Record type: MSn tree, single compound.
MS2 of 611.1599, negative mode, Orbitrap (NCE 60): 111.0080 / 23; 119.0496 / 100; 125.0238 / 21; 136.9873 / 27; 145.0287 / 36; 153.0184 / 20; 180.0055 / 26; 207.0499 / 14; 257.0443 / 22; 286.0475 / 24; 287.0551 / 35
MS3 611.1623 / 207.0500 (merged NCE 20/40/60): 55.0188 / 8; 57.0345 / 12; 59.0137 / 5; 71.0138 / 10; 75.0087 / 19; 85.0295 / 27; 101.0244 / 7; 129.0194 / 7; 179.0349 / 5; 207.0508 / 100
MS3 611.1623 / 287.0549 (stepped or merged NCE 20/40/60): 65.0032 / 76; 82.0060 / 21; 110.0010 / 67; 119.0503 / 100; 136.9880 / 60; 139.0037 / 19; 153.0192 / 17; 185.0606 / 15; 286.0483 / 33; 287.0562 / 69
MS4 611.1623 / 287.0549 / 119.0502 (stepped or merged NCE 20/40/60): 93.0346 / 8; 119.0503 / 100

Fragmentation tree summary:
C27H31O16-, minus C20H20O9 gives C7H11O7-
C27H31O16-, minus C12H20O10 gives C15H11O6-, minus C7H4O5 gives C8H7O-
Adduct: [M-H]-
Formula: C27H32O16
Smiles: O=C1C(=C(O)C=Cc2ccc(O)cc2)C(O)=C(C2OC(CO)C(O)C(O)C2O)C(=O)C1(O)C1OC(CO)C(O)C(O)C1O
Name: Hydroxysafflor Yellow A
